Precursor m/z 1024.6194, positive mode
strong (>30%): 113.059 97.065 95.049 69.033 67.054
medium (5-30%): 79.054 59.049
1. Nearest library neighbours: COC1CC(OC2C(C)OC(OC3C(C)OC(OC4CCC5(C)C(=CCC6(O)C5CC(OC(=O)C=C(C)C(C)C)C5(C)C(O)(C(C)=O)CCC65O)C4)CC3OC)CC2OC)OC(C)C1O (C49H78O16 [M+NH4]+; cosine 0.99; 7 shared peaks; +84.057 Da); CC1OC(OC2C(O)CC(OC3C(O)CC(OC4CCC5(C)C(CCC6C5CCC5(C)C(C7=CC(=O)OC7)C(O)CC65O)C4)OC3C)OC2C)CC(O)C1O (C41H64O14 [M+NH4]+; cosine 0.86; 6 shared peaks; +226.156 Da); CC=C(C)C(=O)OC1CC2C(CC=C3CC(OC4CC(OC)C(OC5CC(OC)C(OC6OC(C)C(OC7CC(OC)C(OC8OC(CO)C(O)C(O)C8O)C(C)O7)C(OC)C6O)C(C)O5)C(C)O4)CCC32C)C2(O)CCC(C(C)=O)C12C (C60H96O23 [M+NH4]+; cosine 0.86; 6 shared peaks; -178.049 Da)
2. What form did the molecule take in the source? [M+NH4]+
3. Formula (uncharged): C54H86O17
4. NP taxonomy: Terpenoids; Steroids
5. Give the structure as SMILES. CC=C(C)C(=O)OC1CC2C(CC=C3CC(OC4CC(OC)C(OC5CC(OC)C(OC6CC(OC)C(OC7CC(OC)C(O)C(C)O7)C(C)O6)C(C)O5)C(C)O4)CCC32C)C2(O)CCC(C(C)=O)C12C
6. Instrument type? Orbitrap ID-X
7. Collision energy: NCE 60%
